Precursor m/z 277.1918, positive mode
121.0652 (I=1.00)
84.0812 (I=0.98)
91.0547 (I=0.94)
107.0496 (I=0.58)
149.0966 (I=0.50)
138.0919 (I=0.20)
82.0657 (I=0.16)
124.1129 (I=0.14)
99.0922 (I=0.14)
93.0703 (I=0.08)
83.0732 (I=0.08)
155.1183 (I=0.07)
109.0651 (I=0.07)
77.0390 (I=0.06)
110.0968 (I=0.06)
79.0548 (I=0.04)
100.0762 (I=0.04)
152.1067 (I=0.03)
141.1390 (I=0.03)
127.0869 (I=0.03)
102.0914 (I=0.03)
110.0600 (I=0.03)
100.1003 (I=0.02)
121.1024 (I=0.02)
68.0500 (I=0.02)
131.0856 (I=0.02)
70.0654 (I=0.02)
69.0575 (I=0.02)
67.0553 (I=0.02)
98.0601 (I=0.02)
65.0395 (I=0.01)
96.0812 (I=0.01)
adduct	[M+H]+
candidate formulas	C9H24N8S (+0.2 ppm), C16H24N2O2 (+2.7 ppm), C14H29O3P (-3.3 ppm), C9H21FN8O (+8.3 ppm); 8 CHNOPSFCl formulas within 10 ppm
formula	C16H24N2O2
fragments	121.0652 C8H9O+, 91.0547 C7H7+, 84.0812 C5H10N+
rdbe	6
groups	amide; primary amine; benzene ring; piperidine
smiles	CCC(Oc1ccccc1C)C(=O)N1CCCC(N)C1
instrument	Bruker timsTOF Pro 2
collision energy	40 eV
ccs	165.1
